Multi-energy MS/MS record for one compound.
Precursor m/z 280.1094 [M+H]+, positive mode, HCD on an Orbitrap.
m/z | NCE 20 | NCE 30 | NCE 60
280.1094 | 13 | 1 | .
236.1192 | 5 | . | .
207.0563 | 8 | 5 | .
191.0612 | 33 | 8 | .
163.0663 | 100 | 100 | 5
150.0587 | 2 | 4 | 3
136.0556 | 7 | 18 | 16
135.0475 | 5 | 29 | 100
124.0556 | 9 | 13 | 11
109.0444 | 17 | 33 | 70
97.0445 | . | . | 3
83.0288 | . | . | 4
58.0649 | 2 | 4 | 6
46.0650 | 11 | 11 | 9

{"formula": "C13H14FN3O3", "smiles": "CN(C)C(=O)Cn1c(Cc2ccc(F)cc2)noc1=O"}
